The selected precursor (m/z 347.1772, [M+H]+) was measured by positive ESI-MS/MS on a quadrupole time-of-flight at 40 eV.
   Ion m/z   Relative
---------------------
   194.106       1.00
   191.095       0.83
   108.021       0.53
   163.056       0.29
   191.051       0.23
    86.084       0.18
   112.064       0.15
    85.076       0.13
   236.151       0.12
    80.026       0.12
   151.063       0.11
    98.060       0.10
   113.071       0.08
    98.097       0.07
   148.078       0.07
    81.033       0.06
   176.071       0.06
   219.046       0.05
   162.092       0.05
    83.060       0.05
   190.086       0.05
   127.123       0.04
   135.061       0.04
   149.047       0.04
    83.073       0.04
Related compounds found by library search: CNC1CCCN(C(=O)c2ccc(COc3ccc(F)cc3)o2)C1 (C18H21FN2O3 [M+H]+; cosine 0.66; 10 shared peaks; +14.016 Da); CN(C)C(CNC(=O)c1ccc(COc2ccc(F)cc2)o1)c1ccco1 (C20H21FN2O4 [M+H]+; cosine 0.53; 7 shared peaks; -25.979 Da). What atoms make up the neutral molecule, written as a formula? C19H23FN2O3. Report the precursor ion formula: C19H24FN2O3+. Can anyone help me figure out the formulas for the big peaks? 191.095 C11H13NO2+, 163.056 C10H8FO+, 108.021 C6H4O2+. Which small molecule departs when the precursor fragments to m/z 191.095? C8H11FNO. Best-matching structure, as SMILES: CC1CN(C(=O)c2ccc(COc3ccccc3F)o2)CC1N(C)C. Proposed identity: 1-{5-[(2-fluorophenoxy)methyl]furan-2-carbonyl}-N,N,4-trimethylpyrrolidin-3-amine.
